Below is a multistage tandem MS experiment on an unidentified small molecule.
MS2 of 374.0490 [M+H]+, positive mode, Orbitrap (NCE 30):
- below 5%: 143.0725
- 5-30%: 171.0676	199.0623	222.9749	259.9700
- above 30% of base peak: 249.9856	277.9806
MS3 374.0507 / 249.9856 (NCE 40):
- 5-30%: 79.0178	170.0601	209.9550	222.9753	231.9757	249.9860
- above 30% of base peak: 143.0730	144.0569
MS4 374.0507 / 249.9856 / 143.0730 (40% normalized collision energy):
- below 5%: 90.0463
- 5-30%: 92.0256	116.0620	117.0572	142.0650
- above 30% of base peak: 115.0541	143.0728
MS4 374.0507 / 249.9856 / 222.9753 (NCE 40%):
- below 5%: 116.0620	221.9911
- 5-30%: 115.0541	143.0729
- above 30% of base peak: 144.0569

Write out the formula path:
C17H17BrN3O2+, minus C6H8N2O gives C11H9BrNO+, minus CBrO gives C10H9N+
C17H17BrN3O2+, minus C6H8N2O gives C11H9BrNO+, minus CHN gives C10H8BrO+
Q: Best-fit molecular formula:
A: C17H16BrN3O2
Q: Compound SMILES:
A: Cc1cc(C)n(Cc2ccc(C(=O)Nc3cccc(Br)c3)o2)n1
Q: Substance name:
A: N-(3-bromophenyl)-5-[(3,5-dimethyl-1H-pyrazol-1-yl)methyl]-2-furamide
